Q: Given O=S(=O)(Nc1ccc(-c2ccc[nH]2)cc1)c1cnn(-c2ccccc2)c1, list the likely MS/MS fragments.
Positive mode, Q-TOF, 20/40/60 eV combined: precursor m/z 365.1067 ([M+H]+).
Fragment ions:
high [>30%]: 157.0769 209.0391 365.1085
mid [5-30%]: 130.0658 144.0690 145.0766
low [<5%]: 77.0387 103.0549 104.0497 117.0582 118.0656 128.0499 143.0613 156.0683 177.0485
Ion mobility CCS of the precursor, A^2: 188.3
